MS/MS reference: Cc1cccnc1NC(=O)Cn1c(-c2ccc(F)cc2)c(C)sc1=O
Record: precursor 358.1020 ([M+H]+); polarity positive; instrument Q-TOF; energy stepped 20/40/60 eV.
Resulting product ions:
358.102[456] [C18H17FN3O2S+]
250.034[206] [C12H9FNO2S+]
224.036[27]
222.039[425] [C11H9FNOS+]
196.041[57]
194.044[999] [C10H9FNS+]
167.033[160]
166.025[54]
165.017[43]
162.072[32]
152.010[156]
149.071[49] [C8H9N2O+]
147.027[35]
134.053[84]
133.045[148]
123.061[101]
121.076[24] [C7H9N2+]
109.076[191] [C6H9N2+]
92.050[39] [C6H6N+]
Collision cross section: 182.2
